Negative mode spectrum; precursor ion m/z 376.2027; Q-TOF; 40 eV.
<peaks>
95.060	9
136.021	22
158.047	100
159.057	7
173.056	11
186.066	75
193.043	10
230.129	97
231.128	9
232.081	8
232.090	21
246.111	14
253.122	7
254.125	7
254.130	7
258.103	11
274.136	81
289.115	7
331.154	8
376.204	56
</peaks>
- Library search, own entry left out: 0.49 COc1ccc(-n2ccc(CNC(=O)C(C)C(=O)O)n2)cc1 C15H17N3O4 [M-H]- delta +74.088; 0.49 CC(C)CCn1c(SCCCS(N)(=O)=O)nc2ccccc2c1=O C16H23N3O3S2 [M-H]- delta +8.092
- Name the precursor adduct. [M-H]-
- Calculate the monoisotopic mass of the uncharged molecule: 377.2103
- Which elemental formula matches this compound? C23H27N3O2
- Determine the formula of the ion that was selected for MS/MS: C23H26N3O2-
- Fragment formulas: 274.136 C18H16N3-; 258.103 C17H12N3-; 159.057 C9H7N2O-
- Groups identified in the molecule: tertiary amine, benzene ring, pyrimidine
- What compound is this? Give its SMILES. CCC(C)N(CCc1ccc2c(c1)CCO2)Cc1nc2ccccc2c(=O)[nH]1
- Compound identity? 2-{[(butan-2-yl)[2-(2,3-dihydro-1-benzofuran-5-yl)ethyl]amino]methyl}-3,4-dihydroquinazolin-4-one
